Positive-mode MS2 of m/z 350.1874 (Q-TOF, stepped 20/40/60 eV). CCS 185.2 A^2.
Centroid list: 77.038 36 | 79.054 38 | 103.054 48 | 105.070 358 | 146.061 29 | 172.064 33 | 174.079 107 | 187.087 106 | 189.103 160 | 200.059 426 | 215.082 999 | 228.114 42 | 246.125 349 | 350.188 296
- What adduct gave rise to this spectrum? [M+H]+
- MolecularFormula: C21H23N3O2
- SMILES: COc1ccccc1-c1nn(C)cc1C(=O)N(C)C(C)c1ccccc1
- Best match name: 3-(2-methoxyphenyl)-N,1-dimethyl-N-(1-phenylethyl)-1H-pyrazole-4-carboxamide
